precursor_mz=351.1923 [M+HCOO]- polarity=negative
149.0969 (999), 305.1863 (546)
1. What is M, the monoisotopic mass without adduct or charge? 306.1943
2. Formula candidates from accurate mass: C15H28F2N2S (-0.1 ppm), C17H26N2O3 (-0.8 ppm), C10H23FN8O2 (+4.2 ppm), C13H30N4S2 (+9.5 ppm); 15 CHNOPSFCl formulas within 10 ppm
3. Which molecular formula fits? C17H26N2O3
4. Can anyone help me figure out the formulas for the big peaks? 305.1863 C17H25N2O3-; 149.0969 C10H13O-
5. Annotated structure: CC(C)(C)c1ccc(OCCNC(=O)C2CC(O)CN2)cc1
6. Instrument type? Bruker timsTOF Pro 2
7. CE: 20 eV
8. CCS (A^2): 195.1
